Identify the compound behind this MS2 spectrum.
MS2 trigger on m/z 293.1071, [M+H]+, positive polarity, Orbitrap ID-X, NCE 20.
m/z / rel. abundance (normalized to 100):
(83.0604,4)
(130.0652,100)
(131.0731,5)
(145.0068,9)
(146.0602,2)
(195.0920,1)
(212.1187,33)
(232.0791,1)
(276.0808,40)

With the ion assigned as [M+H]+, the free molecule has mass 293.1071 - 1.0073 = 292.0998.
Exam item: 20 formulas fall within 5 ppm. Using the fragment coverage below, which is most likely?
C13H13F5N2 -0.2 ppm, 76%
C11H10F2N8 +0.6 ppm, 77%
C21H12N2 -0.8 ppm, 77%
C13H16N4O2S +1.5 ppm, 100%
In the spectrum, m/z 145.0068 is attributed to C4H5N2O2S+ from C13H16N4O2S, which C21H12N2 cannot reproduce.
C13H16N4O2S was retained as the molecular formula: +1.5 ppm, RDBE 8, best fragment agreement.
So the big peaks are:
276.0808 C13H14N3O2S+, loss of ammonia (H3N)
145.0068 C4H5N2O2S+, loss of C9H12N2
131.0731 C9H9N+, loss of C4H8N3O2S
130.0652 C9H8N+, loss of C4H9N3O2S
83.0604 C4H7N2+, loss of C9H10N2O2S
The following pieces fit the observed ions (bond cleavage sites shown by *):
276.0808 *C1c2ccccc2CC1NS(=O)(=O)c1ccnn1C
145.0068 *S(=O)(=O)c1ccnn1C
131.0731 *C1Cc2ccccc2C1N
130.0652 *C1Cc2ccccc2C1N
The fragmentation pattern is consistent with Cn1nccc1S(=O)(=O)NC1Cc2ccccc2C1N, formula C13H16N4O2S.
